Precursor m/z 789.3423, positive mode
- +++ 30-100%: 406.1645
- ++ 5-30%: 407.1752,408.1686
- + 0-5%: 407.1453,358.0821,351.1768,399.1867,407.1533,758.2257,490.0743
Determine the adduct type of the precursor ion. [2M+Na]+
Exact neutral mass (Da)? 383.1758
Formula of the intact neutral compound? C20H22FN5O2
Which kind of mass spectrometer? Bruker timsTOF Pro 2
Collision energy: 40 eV
CCS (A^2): 274.3
